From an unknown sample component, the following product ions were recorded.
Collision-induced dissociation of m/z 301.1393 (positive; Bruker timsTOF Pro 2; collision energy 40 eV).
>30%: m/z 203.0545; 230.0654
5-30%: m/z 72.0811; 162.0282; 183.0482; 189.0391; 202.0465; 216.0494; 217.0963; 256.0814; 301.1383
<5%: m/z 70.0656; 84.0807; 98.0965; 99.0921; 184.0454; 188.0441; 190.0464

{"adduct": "[M+H]+", "formula": "C12H15F3N6", "smiles": "CCN1CCN(c2cc(C(F)(F)F)nc3ncnn23)CC1"}
